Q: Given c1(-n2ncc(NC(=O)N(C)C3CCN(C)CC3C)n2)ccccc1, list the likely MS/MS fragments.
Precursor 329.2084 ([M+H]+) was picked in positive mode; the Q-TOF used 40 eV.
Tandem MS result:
- 30-100%: 112.1125 [C7H14N+]
- 5-30%: 69.0703 [C5H9+] 143.1545 [C8H19N2+] 187.0615 [C9H7N4O+]
- 0-5%: 83.0732 [C5H9N+] 84.0810 [C5H10N+]
Collision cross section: 187.5
